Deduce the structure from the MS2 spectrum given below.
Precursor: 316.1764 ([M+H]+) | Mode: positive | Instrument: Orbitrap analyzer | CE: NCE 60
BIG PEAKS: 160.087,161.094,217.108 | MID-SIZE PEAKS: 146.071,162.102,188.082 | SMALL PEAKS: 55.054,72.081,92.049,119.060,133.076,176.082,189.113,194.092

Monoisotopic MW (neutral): 315.1695
What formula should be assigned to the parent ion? C16H22N5O2+
Base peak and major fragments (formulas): 217.108 C11H13N4O+; 188.082 C10H10N3O+; 161.094 C9H11N3+; 160.087 C9H10N3+; 146.071 C8H8N3+
Which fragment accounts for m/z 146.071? C8H8N3+
Going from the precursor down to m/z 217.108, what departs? C5H9NO
Predicted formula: C16H21N5O2
Q: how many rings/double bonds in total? 9
What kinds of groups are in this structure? amide, lactam, pyridine, piperazine, pyrazole
Resolved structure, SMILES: c12c(C(=O)N3CC(=O)NCC3(C)C)cc(C)nc1n(C)nc2C
